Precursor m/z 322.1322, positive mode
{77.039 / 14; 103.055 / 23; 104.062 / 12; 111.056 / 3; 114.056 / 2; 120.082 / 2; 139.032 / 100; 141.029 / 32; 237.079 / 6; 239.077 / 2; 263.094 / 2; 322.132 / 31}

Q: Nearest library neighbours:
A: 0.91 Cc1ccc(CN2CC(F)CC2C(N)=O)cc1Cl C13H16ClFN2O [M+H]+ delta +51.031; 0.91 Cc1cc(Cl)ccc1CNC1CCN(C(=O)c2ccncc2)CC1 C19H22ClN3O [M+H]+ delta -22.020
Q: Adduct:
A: [M+H]+
Q: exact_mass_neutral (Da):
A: 321.1244
Q: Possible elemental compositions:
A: C16H20ClN3O2 (+1.6 ppm), C13H21ClFN3O3 (-1.9 ppm), C14H24FNO2S2 (+5.2 ppm), C9H14F3N9O (-7.5 ppm), C9H16F5N5O2 (+7.8 ppm); 45 CHNOPSFCl formulas within 10 ppm
Q: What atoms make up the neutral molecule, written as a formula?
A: C16H20ClN3O2
Q: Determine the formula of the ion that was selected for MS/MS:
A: C16H21ClN3O2+
Q: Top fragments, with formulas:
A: 139.032 C8H8Cl+; 103.055 C8H7+; 77.039 C6H5+
Q: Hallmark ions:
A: 77.039 = phenyl
Q: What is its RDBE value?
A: 8
Q: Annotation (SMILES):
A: Cc1cc(Cl)cc(CNC2COCC2Oc2cnn(C)c2)c1
Q: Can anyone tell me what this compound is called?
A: (3S,4S)-N-[(3-chloro-5-methylphenyl)methyl]-4-[(1-methyl-1H-pyrazol-4-yl)oxy]oxolan-3-amine
Q: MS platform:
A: Bruker timsTOF Pro 2
Q: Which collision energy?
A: 20/40/60 eV combined
Q: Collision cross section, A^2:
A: 176.2
